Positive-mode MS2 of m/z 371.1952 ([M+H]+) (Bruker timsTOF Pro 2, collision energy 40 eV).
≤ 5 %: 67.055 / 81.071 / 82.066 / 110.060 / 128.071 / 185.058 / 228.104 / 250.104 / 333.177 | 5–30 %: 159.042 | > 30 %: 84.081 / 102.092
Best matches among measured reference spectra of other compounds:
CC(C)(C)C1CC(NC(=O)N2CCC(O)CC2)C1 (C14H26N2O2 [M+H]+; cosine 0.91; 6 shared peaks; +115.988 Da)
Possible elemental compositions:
C16H35ClN2OS2 (0.0 ppm), C19H25F3N2O2 (+3.0 ppm), C19H28F2N2OS (-3.0 ppm), C18H27FN2O5 (-6.7 ppm); 62 CHNOPSFCl formulas within 10 ppm
Which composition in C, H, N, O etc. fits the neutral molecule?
C19H25F3N2O2
Top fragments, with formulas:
185.058 C10H8F3+, 159.042 C8H6F3+, 128.071 C6H10NO2+, 102.092 C5H12NO+, 84.081 C5H10N+
Hallmark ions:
84.081 = tetrahydropyridinium (piperidine type)
Output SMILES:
O=C(NCC1(c2cccc(C(F)(F)F)c2)CCCC1)N1CCCC(O)C1
